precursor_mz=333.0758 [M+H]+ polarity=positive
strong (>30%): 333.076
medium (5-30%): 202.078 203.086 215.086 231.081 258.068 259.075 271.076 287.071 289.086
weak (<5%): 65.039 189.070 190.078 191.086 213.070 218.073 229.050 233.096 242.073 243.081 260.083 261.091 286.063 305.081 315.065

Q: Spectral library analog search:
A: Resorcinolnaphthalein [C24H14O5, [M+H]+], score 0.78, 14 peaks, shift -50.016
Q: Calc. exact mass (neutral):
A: 332.0685
Q: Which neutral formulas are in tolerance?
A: C20H12O5 (+0.2 ppm), C13H12N6O3S (-1.9 ppm), C15H13ClN4O3 (+2.7 ppm); 50 CHNOPSFCl formulas within 5 ppm
Q: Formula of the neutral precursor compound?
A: C20H12O5
Q: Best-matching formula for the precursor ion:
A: C20H13O5+
Q: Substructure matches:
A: lactone, phenol, benzene ring
Q: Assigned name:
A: fluorescein
Q: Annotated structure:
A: O=C1OC2(c3ccc(O)cc3Oc3cc(O)ccc32)c2ccccc21
Q: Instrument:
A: Orbitrap ID-X
Q: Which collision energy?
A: merged NCE 20/60/75
